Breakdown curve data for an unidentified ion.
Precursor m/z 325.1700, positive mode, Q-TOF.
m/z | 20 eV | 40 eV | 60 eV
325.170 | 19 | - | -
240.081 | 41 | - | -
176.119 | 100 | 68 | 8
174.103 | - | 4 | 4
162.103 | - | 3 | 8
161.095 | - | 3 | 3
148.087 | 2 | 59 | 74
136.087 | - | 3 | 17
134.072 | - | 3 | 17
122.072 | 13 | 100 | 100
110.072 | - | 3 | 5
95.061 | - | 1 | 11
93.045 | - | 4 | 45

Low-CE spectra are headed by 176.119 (C10H14N3+); high-CE spectra are headed by 122.072 (C6H8N3+).
ADDUCT	[M+H]+
FRAGMENTS	240.081 C10H14N3O2S+; 176.119 C10H14N3+; 148.087 C8H10N3+; 136.087 C7H10N3+; 134.072 C7H8N3+; 122.072 C6H8N3+; 95.061 C5H7N2+; 93.045 C5H5N2+
FORMULA	C15H24N4O2S
SMILES	Cc1cnc(N2CCC(S(=O)(=O)N3CCCCC3)CC2)nc1
